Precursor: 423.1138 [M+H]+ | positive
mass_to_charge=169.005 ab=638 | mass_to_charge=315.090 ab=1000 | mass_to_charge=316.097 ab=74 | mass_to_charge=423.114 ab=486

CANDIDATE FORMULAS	C20H23ClN2O4S (-0.4 ppm), C14H22ClF3N2O7 (-0.6 ppm), C13H18Cl2F2N10 (+1.0 ppm), C11H27N4O7PS2 (+1.5 ppm), C17H23FO9S (+4.4 ppm); 126 CHNOPSFCl formulas within 5 ppm
FORMULA	C20H23ClN2O4S
SMILES	CCCS(=O)(=O)N1CCCc2cc(NC(=O)c3cc(Cl)ccc3OC)ccc21
INSTRUMENT	Orbitrap ID-X
COLLISION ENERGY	NCE 20
